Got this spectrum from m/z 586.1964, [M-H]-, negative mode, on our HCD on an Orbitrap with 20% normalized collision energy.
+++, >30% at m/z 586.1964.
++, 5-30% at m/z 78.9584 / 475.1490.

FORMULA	C26H31FN7O6P
PRECURSOR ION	C26H30FN7O6P-
DIAGNOSTIC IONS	78.9584 = metaphosphate
CLASS	Diazanaphthalenes / Benzodiazines
NAME	Barasertib
SMILES	CCN(CCCOc1ccc2c(Nc3cc(CC(=O)Nc4cccc(F)c4)[nH]n3)ncnc2c1)CCOP(=O)(O)O
